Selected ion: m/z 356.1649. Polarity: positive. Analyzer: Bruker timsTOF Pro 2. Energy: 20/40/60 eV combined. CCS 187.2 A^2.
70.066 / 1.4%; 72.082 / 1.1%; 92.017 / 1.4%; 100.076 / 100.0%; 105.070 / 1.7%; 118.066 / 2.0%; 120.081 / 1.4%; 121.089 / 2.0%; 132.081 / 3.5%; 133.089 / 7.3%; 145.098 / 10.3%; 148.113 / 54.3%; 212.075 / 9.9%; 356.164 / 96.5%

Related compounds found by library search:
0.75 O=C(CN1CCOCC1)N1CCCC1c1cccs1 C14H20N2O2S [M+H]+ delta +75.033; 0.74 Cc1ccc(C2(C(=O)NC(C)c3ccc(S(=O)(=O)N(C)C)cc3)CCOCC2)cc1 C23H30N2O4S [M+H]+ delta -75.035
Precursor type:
[M+H]+
Which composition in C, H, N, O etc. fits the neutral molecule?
C16H25N3O4S
Ion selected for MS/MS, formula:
C16H26N3O4S+
To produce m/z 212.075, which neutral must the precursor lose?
C6H12N2O2
What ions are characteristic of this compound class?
100.076 = methylene-morpholinium
rdbe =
6
SMILES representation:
CC(NC(=O)CN1CCOCC1)c1ccc(S(=O)(=O)N(C)C)cc1
